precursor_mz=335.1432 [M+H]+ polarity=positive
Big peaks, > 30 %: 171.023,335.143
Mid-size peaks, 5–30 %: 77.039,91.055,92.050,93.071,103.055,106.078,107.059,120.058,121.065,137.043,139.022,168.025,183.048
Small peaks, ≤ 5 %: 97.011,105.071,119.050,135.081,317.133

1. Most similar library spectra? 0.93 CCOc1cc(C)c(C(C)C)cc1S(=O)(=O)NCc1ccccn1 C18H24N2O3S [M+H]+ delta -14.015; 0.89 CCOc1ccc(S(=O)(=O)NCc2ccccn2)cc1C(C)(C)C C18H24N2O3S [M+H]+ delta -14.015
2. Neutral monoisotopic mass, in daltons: 334.1351
3. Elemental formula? C17H22N2O3S
4. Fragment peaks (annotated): 183.048 C9H11O2S+, 168.025 C8H8O2S+, 137.043 C8H9S+, 107.059 C6H7N2+, 106.078 C8H10+, 92.050 C6H6N+, 91.055 C7H7+, 77.039 C6H5+
5. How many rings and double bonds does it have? 8
6. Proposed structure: c1(OCC)ccc(C(C)C)cc1S(=O)(=O)NCc1ccccn1
7. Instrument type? Bruker timsTOF Pro 2
8. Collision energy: 20/40/60 eV combined
9. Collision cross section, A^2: 182.5
